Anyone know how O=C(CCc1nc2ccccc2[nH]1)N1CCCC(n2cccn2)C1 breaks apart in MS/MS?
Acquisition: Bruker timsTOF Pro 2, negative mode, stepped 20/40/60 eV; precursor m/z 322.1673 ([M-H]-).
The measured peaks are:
mz,intensity,formula
143.0617,999,C9H7N2-
171.0560,193,C10H7N2O-
173.0811,134,
322.1708,442,C18H20N5O-
